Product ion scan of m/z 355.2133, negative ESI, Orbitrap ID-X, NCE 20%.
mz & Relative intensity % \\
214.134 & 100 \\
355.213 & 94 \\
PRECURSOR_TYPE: [M-H]-. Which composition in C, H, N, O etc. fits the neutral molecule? C20H28N4O2. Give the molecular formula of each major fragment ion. 214.134 C13H16N3-. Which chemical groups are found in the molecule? amide, benzene ring, piperidine, imidazole. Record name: N-ethyl-5-[3-(5-methyl-1H-1,3-benzodiazol-2-yl)piperidin-1-yl]-5-oxopentanamide. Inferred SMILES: CCNC(=O)CCCC(=O)N1CCCC(c2nc3ccc(C)cc3[nH]2)C1.
